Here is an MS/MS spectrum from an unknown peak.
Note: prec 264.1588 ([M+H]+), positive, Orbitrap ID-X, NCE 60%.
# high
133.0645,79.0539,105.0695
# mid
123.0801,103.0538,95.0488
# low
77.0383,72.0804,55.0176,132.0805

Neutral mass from [M+H]+: 264.1588 - 1.0073 = 263.1515 Da.
My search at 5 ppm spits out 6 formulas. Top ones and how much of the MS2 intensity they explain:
C9H22N5O2P +1.6 ppm, 35%
C15H21NO3 -2.4 ppm, 100%
C8H18FN7O2 +3.5 ppm, 75%
C8H21N7OS -5.0 ppm, 35%
Fragments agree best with C15H21NO3, which has 6 rings plus double bonds and a -2.4 ppm error.
Peak-by-peak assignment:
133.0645 C9H9O+, loss of C6H13NO2
105.0695 C8H9+, loss of C7H13NO3
103.0538 C8H7+, loss of C7H15NO3
95.0488 C6H7O+, loss of C9H15NO2
79.0539 C6H7+, loss of C9H15NO3
Substructures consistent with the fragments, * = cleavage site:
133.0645 *C(=O)c1ccc(CC)cc1
105.0695 *c1ccc(CC)cc1
103.0538 *c1ccc(CC)cc1
79.0539 *c1ccc(*)cc1
Hence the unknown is CCc1ccc(C(=O)N(CCC(=O)O)C(C)C)cc1, corresponding to C15H21NO3.
